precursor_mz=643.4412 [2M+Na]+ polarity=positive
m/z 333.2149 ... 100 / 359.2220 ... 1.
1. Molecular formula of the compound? C17H30N2O3
2. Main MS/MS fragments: 333.2149 C17H30N2NaO3+
3. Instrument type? Bruker timsTOF Pro 2
4. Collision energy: 60 eV
5. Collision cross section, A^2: 245.5
